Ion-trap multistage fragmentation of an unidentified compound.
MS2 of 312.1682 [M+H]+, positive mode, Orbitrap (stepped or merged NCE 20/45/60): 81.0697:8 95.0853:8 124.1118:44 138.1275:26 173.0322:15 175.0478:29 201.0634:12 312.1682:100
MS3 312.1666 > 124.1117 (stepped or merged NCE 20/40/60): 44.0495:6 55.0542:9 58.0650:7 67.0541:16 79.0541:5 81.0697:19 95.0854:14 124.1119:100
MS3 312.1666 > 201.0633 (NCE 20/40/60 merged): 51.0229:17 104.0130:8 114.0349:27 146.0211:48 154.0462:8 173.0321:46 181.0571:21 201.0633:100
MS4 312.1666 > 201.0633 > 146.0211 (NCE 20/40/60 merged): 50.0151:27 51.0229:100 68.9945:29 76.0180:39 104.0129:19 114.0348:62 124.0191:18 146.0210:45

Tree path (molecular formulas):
C16H21F3N3+ -(C8H7F3N2)-> C8H14N+
C16H21F3N3+ -(C7H13N)-> C9H8F3N2+ -(C3H5N)-> C6H3F3N+
FORMULA	C16H20F3N3
SMILES	FC(F)(F)c1cc(N2CC(N3CC4CCCC4C3)C2)ccn1
